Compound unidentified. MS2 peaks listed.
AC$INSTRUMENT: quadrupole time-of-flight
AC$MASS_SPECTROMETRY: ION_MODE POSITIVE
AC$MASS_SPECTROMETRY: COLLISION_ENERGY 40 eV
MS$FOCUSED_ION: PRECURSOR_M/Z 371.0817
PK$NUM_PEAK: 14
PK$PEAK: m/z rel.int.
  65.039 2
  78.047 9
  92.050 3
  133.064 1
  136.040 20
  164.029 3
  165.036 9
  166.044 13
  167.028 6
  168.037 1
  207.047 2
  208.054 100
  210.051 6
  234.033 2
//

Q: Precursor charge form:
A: [M+H]+
Q: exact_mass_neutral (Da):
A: 370.0736
Q: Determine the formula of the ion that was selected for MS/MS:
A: C17H15N4O4S+
Q: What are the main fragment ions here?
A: 208.054 C9H10N3OS+; 166.044 C7H8N3S+; 136.040 C7H6NO2+
Q: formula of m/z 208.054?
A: C9H10N3OS+
Q: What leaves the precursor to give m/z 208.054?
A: C8H5NO3
Q: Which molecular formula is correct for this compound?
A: C17H14N4O4S
Q: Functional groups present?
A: amide; nitro; benzene ring; thiazole
Q: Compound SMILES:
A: CC(=O)Nc1ccc2nc(NC(=O)Cc3ccccc3[N+](=O)[O-])sc2c1
Q: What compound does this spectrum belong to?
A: N-(6-acetamido-1,3-benzothiazol-2-yl)-2-(2-nitrophenyl)acetamide
